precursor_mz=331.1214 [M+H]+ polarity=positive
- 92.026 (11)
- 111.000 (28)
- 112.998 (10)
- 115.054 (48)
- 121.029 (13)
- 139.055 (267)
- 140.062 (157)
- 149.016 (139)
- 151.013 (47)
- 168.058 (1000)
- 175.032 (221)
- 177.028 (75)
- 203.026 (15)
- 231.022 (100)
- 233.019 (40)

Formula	C18H19ClN2O2
Smiles	c1(C(=O)N2CCCC(N)C2)ccc(Oc2cccc(Cl)c2)cc1
Name	1-[4-(3-chlorophenoxy)benzoyl]piperidin-3-amine
Instrument	Bruker timsTOF Pro 2
Collision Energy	60 eV
Ccs	188.5
